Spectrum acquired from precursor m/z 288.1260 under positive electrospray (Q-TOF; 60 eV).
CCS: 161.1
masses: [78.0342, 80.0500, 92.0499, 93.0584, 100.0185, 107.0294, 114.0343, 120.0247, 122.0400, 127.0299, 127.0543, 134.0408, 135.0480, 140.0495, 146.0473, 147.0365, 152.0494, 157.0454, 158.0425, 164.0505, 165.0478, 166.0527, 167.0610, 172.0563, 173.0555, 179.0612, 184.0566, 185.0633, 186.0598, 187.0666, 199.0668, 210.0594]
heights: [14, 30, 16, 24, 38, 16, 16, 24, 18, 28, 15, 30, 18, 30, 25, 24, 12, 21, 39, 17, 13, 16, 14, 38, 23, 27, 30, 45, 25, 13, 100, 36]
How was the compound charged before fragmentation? [M+H]+
Neutral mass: 287.1182
Give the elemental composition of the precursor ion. C14H15FN5O+
Annotated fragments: 199.0668 C12H8FN2+, 172.0563 C11H7FN+, 134.0408 C8H5FN+, 100.0185 C7H2N+, 80.0500 C5H6N+
Neutral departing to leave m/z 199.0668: C2H7N3O
Elemental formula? C14H14FN5O
What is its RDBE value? 10
Tentative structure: COC1CN(c2cccc(F)c2C#N)CC1c1c[nH]nn1
